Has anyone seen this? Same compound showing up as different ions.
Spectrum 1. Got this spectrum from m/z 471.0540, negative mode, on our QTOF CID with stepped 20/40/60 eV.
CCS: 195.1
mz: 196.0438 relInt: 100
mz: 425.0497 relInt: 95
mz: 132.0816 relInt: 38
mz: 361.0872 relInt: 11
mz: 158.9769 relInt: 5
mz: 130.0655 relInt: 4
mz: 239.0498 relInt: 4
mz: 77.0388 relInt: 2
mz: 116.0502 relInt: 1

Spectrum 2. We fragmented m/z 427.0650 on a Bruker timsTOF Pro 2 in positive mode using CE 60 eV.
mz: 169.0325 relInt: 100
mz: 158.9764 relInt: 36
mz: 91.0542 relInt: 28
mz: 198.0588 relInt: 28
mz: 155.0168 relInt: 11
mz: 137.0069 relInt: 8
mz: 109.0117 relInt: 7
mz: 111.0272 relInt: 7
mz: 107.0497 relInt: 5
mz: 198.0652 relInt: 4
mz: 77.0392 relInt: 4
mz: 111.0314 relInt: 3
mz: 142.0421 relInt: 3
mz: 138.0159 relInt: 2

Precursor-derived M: 426.0558 from 471.0540 as [M+HCOO]-; 426.0577 from 427.0650 as [M+H]+.
1. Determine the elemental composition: C19H20Cl2N2O3S
2. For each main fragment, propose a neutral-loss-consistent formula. from the [M+H]+ precursor, 198.0588 C9H12NO2S+, 169.0325 C8H9O2S+, 158.9764 C7H5Cl2+, 155.0168 C7H7O2S+, 91.0542 C7H7+
3. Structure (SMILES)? CC(Cc1ccc(Cl)cc1Cl)NC(=O)N1CCS(=O)(=O)c2ccccc2C1
